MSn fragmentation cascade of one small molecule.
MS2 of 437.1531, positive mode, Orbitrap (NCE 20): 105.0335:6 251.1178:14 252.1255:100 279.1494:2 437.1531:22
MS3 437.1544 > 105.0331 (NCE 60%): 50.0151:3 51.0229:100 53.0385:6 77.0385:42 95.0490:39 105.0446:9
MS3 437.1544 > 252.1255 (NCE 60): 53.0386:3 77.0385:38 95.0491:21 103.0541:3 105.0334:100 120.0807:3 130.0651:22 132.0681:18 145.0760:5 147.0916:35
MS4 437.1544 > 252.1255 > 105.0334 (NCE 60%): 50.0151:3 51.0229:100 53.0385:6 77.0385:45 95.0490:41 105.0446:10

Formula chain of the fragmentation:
C24H25N2O4S+ -(C17H20N2O3S)-> C7H5O+
Question: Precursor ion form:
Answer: [M+H]+
Question: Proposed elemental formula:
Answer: C24H24N2O4S
Question: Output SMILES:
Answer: O=C(c1ccccc1)N1CCCc2cc(NS(=O)(=O)CCOc3ccccc3)ccc21
